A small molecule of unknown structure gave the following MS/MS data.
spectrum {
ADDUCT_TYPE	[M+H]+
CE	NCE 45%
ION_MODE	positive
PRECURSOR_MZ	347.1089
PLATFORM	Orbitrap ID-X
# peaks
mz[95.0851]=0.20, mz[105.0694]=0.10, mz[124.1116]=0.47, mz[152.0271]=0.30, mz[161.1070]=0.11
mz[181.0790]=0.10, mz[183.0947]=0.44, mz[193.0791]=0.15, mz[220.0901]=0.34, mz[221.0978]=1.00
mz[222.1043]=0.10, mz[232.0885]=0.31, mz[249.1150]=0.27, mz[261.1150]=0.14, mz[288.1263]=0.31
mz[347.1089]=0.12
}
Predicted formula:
C17H19ClN4S
Structure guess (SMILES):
CC1CCC2(CC1)C(Nc1cccc(Cl)c1)=NC(=S)N2CC#N
